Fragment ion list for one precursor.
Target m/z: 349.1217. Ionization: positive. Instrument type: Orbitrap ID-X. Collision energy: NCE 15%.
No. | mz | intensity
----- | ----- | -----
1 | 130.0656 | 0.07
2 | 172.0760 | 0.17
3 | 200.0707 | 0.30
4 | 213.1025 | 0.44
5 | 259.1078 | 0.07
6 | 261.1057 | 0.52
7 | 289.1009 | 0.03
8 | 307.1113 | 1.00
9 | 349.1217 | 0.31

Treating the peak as [M+H]+ leaves a neutral of 349.1217 - 1.0073 = 348.1144 Da.
Neutral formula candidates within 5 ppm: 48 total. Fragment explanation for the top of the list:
C17H20N2O4S +0.1 ppm, 100%
C9H22ClFN6O3S -0.7 ppm, 97%
C11H21N6O3PS +3.1 ppm, 100%
Tie-break: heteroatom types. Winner C17H20N2O4S (+0.1 ppm, RDBE 9); runner-up C11H21N6O3PS needs more element kinds.
Candidate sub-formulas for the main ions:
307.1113 C15H19N2O3S+, loss of C2H2O
289.1009 C15H17N2O2S+, loss of C2H4O2
261.1057 C14H17N2OS+, loss of C3H4O3
259.1078 C14H15N2O3+, loss of C3H6OS
213.1025 C13H13N2O+, loss of C4H8O3S
200.0707 C12H10NO2+, loss of C5H11NO2S
172.0760 C11H10NO+, loss of C6H11NO3S
130.0656 C9H8N+, loss of C8H13NO4S; indolylmethyl (quinolinium)
Which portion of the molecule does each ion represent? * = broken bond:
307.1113 *c1cn(CC(=O)NC(CCSC)C(=O)O)c2ccccc12
261.1057 *c1cn(CC(=O)NC(*)CCSC)c2ccccc12
259.1078 *CCC(NC(=O)Cn1cc(*)c2ccccc21)C(=O)O
200.0707 *C(=O)Cn1cc(C(C)=O)c2ccccc21
Pretty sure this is EiM08-11071, C17H20N2O4S, SMILES CSCCC(NC(=O)Cn1cc(C(C)=O)c2ccccc21)C(=O)O.
Molecule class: Amino acids, peptides, and analogues
